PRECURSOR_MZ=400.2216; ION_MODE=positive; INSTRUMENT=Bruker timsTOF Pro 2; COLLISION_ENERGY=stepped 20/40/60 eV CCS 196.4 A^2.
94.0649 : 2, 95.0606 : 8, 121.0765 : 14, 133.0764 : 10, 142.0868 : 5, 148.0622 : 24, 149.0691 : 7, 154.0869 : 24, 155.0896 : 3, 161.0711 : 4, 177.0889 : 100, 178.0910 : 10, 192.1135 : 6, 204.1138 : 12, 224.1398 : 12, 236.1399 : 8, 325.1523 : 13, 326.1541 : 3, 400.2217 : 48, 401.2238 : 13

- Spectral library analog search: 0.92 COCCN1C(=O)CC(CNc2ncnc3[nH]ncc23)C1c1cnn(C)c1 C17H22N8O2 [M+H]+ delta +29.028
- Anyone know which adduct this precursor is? [M+H]+
- Formulas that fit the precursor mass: C16H30N7O3P (-1.1 ppm), C18H25N9O2 (+3.0 ppm), C12H30ClN9O4 (+8.5 ppm); 67 CHNOPSFCl formulas within 10 ppm
- Give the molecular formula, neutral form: C18H25N9O2
- Canonical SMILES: COCCN1C(=O)CC(CNc2nc(N)nc3c2cnn3C)C1c1cnn(C)c1
